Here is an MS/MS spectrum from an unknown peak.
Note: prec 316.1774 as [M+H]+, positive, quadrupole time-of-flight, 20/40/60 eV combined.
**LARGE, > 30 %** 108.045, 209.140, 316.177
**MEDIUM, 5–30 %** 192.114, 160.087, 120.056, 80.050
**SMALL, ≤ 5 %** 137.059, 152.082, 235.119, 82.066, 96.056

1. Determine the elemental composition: C16H21N5O2
2. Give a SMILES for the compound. c1c[nH]c(C)c1C(=O)NCC1CC(OC)CN1c1ccncn1
